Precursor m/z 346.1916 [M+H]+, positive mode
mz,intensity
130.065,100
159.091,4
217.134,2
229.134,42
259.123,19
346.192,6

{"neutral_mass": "345.1841", "candidate_formulas": "C14H25ClFN7 (-0.2 ppm), C22H23N3O (+0.6 ppm), C11H28FN5O4S (-0.8 ppm), C12H29FN3O5P (+4.2 ppm), C12H24FN9S (-4.7 ppm); 20 CHNOPSFCl formulas within 5 ppm", "formula": "C22H23N3O", "fragments": "259.123 C18H15N2+; 229.134 C14H17N2O+; 130.065 C9H8N+", "smiles": "CCCC(=O)N(Cc1cccc2[nH]ccc12)Cc1cccc2[nH]ccc12", "instrument": "Orbitrap ID-X", "collision_energy": "NCE 15"}
